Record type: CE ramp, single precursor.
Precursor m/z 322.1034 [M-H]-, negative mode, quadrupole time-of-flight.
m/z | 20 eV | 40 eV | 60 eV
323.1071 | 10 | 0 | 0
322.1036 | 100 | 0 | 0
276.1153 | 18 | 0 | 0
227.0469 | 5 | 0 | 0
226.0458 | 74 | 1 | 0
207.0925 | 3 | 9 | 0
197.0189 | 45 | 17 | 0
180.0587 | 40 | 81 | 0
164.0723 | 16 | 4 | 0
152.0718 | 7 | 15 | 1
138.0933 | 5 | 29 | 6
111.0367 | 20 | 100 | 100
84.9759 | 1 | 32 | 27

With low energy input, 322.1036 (C15H17FN3O2S-) is the prominent product ion; with high energy input, 111.0367 (C5H4FN2-) is.
- Formula: C15H18FN3O2S
- SMILES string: c1(F)ccc(NC(=O)C2CSCN2C(=O)C2CCCC2)nc1
- What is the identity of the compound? 3-cyclopentanecarbonyl-N-(5-fluoropyridin-2-yl)-1,3-thiazolidine-4-carboxamide
